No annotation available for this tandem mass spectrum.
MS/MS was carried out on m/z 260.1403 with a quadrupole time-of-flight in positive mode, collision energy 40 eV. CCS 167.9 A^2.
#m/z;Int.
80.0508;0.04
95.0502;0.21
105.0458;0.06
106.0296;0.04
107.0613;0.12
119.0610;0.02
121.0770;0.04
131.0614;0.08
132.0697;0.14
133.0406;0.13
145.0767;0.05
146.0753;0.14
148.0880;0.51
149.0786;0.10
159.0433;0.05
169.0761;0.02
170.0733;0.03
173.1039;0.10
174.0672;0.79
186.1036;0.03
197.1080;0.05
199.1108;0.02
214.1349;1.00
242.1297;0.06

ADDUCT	[M+H]+
NEUTRAL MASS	259.1321
FORMULA	C14H17N3O2
RDBE	8
SMILES	Cc1n[nH]c2cc(NC(=O)C3(O)CCCC3)ccc12
